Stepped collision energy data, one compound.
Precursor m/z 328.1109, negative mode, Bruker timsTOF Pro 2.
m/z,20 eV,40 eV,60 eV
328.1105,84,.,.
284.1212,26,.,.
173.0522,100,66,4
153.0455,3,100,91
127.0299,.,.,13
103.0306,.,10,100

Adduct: [M-H]-
Fragments: 284.1212 C16H15FN3O-, 173.0522 C10H6FN2-, 153.0455 C10H5N2-
Formula: C17H16FN3O3
Smiles: CC1CN(C(=O)c2ccc(-c3cncnc3)cc2F)CC1C(=O)O
Name: rac-(3R,4R)-1-[2-fluoro-4-(pyrimidin-5-yl)benzoyl]-4-methylpyrrolidine-3-carboxylic acid
